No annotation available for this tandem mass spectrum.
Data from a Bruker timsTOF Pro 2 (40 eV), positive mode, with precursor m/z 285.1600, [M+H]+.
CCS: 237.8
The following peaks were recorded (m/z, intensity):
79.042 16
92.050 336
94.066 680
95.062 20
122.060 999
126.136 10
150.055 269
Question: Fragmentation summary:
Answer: 150.055 C8H8NO2+, 122.060 C7H8NO+, 94.066 C6H8N+, 92.050 C6H6N+
Question: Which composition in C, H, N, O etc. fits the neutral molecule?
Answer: C17H20N2O2
Question: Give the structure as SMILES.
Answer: Cc1ccc(OCC(=O)Nc2c(C)cc(C)cc2C)nc1
